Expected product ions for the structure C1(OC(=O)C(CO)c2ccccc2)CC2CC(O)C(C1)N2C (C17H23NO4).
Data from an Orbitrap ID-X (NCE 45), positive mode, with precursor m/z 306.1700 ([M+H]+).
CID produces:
140.107 : 1.00; 122.096 : 0.17; 91.054 : 0.09; 82.065 : 0.08; 306.171 : 0.07; 121.064 : 0.07; 58.065 : 0.06; 79.054 : 0.05; 103.054 : 0.04; 97.088 : 0.04; 86.096 : 0.04; 109.064 : 0.03; 81.070 : 0.03; 84.080 : 0.03; 158.117 : 0.03; 70.065 : 0.03; 72.080 : 0.02; 44.049 : 0.02; 96.080 : 0.02
